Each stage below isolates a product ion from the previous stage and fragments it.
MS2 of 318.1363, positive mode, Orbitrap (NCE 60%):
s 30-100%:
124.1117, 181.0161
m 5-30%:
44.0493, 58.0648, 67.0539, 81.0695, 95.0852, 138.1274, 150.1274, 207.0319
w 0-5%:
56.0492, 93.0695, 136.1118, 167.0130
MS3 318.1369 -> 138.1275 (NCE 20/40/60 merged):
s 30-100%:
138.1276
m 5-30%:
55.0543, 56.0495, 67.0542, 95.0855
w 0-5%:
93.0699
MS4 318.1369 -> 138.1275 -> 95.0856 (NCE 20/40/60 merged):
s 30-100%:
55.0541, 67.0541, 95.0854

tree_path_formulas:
C17H21ClN3O+ -(C8H5ClN2O)-> C9H16N+ -(C2H5N)-> C7H11+
adduct	[M+H]+
formula	C17H20ClN3O
smiles	Clc1ccc2oc(N3CC(N4CC5CCCC5C4)C3)nc2c1
